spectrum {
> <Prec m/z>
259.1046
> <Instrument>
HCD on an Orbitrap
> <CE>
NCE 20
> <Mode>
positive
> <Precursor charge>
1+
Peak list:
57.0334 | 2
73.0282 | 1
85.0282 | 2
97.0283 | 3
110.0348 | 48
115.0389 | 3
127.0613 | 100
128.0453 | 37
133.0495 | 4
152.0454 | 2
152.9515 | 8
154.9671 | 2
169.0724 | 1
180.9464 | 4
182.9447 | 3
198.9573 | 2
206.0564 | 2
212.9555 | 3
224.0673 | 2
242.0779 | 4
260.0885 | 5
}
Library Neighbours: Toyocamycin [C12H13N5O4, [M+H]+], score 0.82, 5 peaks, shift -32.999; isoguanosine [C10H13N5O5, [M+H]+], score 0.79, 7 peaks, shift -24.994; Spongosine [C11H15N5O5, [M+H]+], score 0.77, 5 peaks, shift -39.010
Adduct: [M+H]+
Candidate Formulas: C10H10N8O (-1.7 ppm), C15H12F2N2 (+1.8 ppm), C9H14N4O5 (+3.5 ppm), C8H19ClN2O5 (-3.6 ppm); 12 CHNOPSFCl formulas within 5 ppm
Formula: C9H14N4O5
Fragments: 242.0779 C9H12N3O5+; 133.0495 C5H9O4+; 127.0613 C4H7N4O+; 110.0348 C4H4N3O+
Rdbe: 5
Np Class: Carbohydrates; Nucleosides
Name: Acadesine
Smiles: OCC1OC(n2cnc(C(N)=O)c2N)C(O)C1O
